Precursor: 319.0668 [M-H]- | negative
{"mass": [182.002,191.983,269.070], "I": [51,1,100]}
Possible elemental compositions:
C13H15ClF2N2O3 (+0.5 ppm), C9H16F4N4S2 (-3.7 ppm), C11H17ClN4O3S (+9.6 ppm); 76 CHNOPSFCl formulas within 10 ppm
Formula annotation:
C13H15ClF2N2O3
Enter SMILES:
O=C(NCc1cc(Cl)ccc1OC(F)F)N1CCOCC1
Instrument:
Bruker timsTOF Pro 2
Which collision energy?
20 eV
Collision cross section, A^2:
166.9
